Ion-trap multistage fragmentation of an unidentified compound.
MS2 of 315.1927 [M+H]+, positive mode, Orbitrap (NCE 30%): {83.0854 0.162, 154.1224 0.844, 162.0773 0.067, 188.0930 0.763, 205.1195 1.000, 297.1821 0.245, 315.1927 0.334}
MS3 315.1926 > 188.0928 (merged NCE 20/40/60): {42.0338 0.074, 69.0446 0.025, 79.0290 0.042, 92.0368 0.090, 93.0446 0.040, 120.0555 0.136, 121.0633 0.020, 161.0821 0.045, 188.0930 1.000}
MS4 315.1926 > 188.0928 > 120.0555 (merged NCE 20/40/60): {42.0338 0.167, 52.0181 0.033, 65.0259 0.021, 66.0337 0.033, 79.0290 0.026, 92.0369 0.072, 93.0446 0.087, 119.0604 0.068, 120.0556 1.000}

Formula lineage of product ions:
C16H23N6O+ -(C7H13NO)-> C9H10N5+ -(C3H4N2)-> C6H6N3+
Question: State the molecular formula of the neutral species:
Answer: C16H22N6O
Question: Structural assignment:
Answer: C1(C(=O)NCCNc2ccc(-n3cccn3)nn2)CCCCC1
